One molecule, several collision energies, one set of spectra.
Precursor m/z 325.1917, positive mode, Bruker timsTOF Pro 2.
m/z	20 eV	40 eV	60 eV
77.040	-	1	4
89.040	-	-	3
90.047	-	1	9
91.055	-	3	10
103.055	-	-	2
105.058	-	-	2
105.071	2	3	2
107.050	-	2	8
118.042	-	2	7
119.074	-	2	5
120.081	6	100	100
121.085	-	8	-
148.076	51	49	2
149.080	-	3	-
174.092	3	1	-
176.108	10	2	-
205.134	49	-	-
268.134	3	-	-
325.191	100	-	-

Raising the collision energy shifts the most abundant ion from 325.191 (C20H25N2O2+) to 120.081 (C8H10N+).
Q: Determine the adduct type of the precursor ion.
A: [M+H]+
Q: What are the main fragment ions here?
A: 205.134 C12H17N2O+; 176.108 C11H14NO+; 148.076 C9H10NO+; 120.081 C8H10N+
Q: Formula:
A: C20H24N2O2
Q: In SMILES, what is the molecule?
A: CNC(=O)c1ccc(CN2CC(C)OCC2c2ccccc2)cc1
Q: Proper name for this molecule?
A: N-methyl-4-[(2-methyl-5-phenylmorpholin-4-yl)methyl]benzamide
